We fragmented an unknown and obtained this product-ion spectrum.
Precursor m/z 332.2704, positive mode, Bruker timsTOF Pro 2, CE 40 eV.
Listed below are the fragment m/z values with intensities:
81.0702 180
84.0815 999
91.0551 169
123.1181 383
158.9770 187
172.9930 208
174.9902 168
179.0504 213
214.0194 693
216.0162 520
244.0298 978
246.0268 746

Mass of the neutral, [M+H]+ basis: 332.2704 - 1.0073 = 331.2631 Da
Only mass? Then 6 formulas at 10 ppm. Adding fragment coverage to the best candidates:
C17H34FN3O2 -1.2 ppm, 29%
C20H33N3O +2.3 ppm, 32%
C13H30FN9 +7.0 ppm, 29%
C20H33N3O accounts for the largest share of fragment intensity and is selected (+2.3 ppm, RDBE 6).
Main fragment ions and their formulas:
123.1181 C9H15+, loss of C11H19N3O
91.0551 C7H7+, loss of C13H27N3O; benzyl/tropylium
84.0815 C5H10N+, loss of C15H24N2O; tetrahydropyridinium (piperidine type)
81.0702 C6H9+, loss of C14H25N3O
Correct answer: CC(CCc1ccccc1)NC(=O)NC1CC(C)(C)NC(C)(C)C1 with formula C20H33N3O
